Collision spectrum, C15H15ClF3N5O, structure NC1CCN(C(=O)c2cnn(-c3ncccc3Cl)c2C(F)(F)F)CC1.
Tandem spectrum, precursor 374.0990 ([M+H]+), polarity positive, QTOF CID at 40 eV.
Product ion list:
273.9997,100[C10H4ClF3N3O+] 263.0137,2[C11H5ClFN4O+] 253.9935,14[C10H3ClF2N3O+] 246.0049,5[C9H4ClF3N3+] 179.0014,7 111.9952,7[C5H3ClN+]
